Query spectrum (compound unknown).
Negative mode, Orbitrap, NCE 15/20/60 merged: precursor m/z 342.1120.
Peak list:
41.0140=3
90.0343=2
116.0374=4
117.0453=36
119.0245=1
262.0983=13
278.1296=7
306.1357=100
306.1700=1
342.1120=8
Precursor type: [M+Cl]-
Deduce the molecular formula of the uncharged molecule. C17H17N5O
Write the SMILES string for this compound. CC(C)c1ccc(NC(=O)c2cccc(-n3cnnn3)c2)cc1
